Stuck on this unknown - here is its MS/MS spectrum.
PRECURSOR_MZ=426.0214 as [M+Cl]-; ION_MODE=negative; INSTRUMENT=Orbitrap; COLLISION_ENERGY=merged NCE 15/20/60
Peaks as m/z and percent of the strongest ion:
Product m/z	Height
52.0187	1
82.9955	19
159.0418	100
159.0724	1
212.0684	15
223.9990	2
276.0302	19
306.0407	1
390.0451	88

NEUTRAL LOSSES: ClH (hydrogen chloride) to 390.0451
FORMULA: C16H16F3NO3S2
SMILES: O=S(=O)(NC1(c2cccs2)CCOCC1)c1ccc(C(F)(F)F)cc1
